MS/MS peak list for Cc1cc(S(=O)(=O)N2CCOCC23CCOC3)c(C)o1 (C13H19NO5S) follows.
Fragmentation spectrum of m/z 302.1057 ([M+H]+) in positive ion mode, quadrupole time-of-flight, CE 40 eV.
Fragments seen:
83.050 100 C5H7O+
111.045 77 C6H7O2+
159.012 47 C6H7O3S+
95.050 13 C6H7O+
98.061 10 C5H8NO+
126.092 7 C7H12NO+
82.066 7 C5H8N+
67.055 7 C5H7+
117.001 5 C4H5O2S+
96.081 5 C6H10N+
202.054 4 C8H12NO3S+
65.039 3 C5H5+
80.050 3 C5H6N+
CCS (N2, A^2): 160.4
